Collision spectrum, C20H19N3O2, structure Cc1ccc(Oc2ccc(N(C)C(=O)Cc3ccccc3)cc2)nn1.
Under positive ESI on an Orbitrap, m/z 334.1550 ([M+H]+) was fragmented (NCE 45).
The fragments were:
up to 5% | 94.0647, 95.0599, 132.0804, 147.0914, 173.1075, 188.1178, 215.1056, 301.1225, 334.1563
5 to 30% | 79.0538, 107.0725, 121.0756, 201.0895, 203.0813, 214.0973, 224.1071
over 30% | 91.0538, 106.0647, 111.0548, 216.1132
